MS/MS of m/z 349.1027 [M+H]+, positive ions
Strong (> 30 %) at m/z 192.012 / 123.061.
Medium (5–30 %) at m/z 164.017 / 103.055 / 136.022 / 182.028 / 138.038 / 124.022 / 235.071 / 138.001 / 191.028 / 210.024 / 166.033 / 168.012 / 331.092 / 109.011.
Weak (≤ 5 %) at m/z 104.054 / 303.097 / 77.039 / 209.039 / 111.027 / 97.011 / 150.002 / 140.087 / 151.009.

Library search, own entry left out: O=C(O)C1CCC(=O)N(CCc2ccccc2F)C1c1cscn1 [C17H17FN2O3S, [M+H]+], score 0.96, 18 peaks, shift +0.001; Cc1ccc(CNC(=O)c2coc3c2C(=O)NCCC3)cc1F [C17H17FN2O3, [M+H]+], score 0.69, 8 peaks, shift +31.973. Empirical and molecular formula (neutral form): C17H17FN2O3S. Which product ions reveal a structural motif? 77.039 = phenyl. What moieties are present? carboxylic acid, lactam, benzene ring, thiazole, aryl fluoride. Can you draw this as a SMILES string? O=C(O)C1CCC(=O)N(CCc2cccc(F)c2)C1c1cscn1. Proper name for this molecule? 1-[2-(3-fluorophenyl)ethyl]-6-oxo-2-(1,3-thiazol-4-yl)piperidine-3-carboxylic acid. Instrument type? Bruker timsTOF Pro 2. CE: 40 eV. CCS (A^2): 172.7.
